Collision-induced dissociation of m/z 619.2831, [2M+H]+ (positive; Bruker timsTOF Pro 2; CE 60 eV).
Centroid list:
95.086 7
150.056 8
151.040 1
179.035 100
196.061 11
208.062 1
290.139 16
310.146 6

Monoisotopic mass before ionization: 309.1376
Which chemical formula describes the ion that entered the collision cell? C32H41F2N2O8+
Note: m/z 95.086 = C7H11+
Suggest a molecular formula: C16H20FNO4
Count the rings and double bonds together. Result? 7
SMILES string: O=C(O)COc1cccc(C(=O)NCC2CCCC(F)C2)c1
